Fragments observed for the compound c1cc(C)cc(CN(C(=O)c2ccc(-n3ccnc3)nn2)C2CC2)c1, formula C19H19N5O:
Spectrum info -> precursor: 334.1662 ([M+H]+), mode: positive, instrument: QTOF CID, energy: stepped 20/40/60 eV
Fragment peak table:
MZ=68.0372, I=75, ion=C3H4N2+; MZ=69.0450, I=89, ion=C3H5N2+; MZ=77.0388, I=32, ion=C6H5+; MZ=79.0293, I=113, ion=C4H3N2+; MZ=79.0543, I=23, ion=C6H7+; MZ=103.0548, I=20, ion=C8H7+
MZ=105.0705, I=235, ion=C8H9+; MZ=106.0531, I=29; MZ=147.0676, I=42, ion=C7H7N4+; MZ=160.0748, I=32, ion=C10H10NO+; MZ=160.1126, I=84, ion=C11H14N+; MZ=185.0828, I=31
MZ=212.0935, I=23, ion=C11H10N5+; MZ=213.0772, I=26, ion=C11H9N4O+; MZ=214.0724, I=27, ion=C10H8N5O+; MZ=334.1668, I=999, ion=C19H20N5O+
CCS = 191.4
